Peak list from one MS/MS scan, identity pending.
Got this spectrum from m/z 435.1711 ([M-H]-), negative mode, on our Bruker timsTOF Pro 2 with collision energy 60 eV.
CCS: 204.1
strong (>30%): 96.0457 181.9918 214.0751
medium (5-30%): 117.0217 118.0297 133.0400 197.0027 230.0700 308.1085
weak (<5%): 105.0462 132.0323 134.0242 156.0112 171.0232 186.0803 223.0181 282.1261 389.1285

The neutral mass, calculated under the [M-H]- assumption, is 435.1711 + 1.0073 = 436.1784 Da.
Mass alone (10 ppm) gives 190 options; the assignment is C20H28N4O5S, error +0.8 ppm, RDBE 9.
Assigned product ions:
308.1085 C14H18N3O3S-, loss of C6H9NO2
197.0027 C7H5N2O3S-, loss of C13H22N2O2
181.9918 C7H4NO3S-, loss of C13H23N3O2
118.0297 C7H4NO-, loss of C13H23N3O4S
96.0457 C5H6NO-, loss of C15H21N3O4S
Fragment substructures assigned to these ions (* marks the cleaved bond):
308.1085 *C(=O)Nc1ccc(S(=O)(=O)N2CCN(C(*)CC)CC2)cc1
181.9918 *C(=O)Nc1ccc(S(*)(=O)=O)cc1
118.0297 *C(=O)Nc1ccc(*)cc1
96.0457 *c1oc(C)nc1C
Assigned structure CCC(CO)N1CCN(S(=O)(=O)c2ccc(NC(=O)c3oc(C)nc3C)cc2)CC1; molecular formula C20H28N4O5S.
